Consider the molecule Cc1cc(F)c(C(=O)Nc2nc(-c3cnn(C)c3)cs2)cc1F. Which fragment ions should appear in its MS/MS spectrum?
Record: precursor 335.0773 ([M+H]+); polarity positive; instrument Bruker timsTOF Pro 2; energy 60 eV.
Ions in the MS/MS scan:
77.0395,"0.03"; 101.0200,"0.18"; 107.0294,"0.13"; 127.0358,"1.00"; 155.0308,"0.60"
